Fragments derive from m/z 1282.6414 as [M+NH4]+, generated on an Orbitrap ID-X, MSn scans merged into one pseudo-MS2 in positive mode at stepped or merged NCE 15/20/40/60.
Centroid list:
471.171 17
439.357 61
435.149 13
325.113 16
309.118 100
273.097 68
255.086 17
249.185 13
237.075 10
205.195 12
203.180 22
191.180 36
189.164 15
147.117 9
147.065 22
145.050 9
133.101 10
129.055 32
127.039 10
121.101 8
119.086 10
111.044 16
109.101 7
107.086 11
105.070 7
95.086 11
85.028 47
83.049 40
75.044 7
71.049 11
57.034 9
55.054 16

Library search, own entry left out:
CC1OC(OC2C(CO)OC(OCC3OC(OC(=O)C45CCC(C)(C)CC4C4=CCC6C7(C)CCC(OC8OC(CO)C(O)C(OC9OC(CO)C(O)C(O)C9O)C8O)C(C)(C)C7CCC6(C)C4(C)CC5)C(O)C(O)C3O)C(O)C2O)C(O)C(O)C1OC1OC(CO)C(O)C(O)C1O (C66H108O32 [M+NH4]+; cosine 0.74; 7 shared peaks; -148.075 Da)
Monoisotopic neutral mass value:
1264.6088
Chemical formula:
C60H96O28
double_bond_equivalents:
13
Enter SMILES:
CC1OC(OC2C(CO)OC(OCC3OC(OC(=O)C45CCC(C)(C)CC4C4=CCC6C7(C)CCC(OC8OC(C(=O)O)C(O)C(OC9OC(CO)C(O)C(O)C9O)C8O)C(C)(C)C7CCC6(C)C4(C)CC5)C(O)C(O)C3O)C(O)C2O)C(O)C(O)C1O
